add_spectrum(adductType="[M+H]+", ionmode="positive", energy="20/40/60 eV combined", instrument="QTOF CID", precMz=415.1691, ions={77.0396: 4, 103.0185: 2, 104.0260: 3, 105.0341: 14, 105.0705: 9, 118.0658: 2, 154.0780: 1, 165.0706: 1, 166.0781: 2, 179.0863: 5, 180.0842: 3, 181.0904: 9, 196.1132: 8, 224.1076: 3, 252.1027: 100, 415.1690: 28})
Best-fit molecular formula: C22H26N2O4S. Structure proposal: Cc1cccc(CNC(=O)c2ccc(C(=O)N3CCCC(S(C)(=O)=O)C3)cc2)c1.
